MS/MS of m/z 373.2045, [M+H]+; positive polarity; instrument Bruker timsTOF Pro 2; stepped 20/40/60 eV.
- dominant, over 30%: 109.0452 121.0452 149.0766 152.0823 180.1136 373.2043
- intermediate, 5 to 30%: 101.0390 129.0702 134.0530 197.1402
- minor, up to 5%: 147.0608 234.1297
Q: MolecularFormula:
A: C20H25FN4O2
Q: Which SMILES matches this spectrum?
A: C1CCn2c(nn(CCCNC(=O)C3(c4ccc(F)cc4)CCC3)c2=O)C1
